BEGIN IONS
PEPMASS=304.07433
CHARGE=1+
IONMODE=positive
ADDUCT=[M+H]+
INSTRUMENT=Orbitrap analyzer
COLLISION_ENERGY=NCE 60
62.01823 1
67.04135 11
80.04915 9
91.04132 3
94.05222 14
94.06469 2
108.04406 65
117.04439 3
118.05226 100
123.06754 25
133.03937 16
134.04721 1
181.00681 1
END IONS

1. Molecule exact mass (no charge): 303.0678
2. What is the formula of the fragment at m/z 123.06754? C7H9NO+
3. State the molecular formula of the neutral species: C14H13N3O3S
4. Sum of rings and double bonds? 10
5. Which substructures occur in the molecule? methoxy, aniline nitrogen, sulfonamide, benzene ring, pyridine
6. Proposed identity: N-(2-methoxyphenyl)-1H-pyrrolo[2,3-b]pyridine-3-sulfonamide
7. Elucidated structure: COc1ccccc1NS(=O)(=O)c1c[nH]c2ncccc12
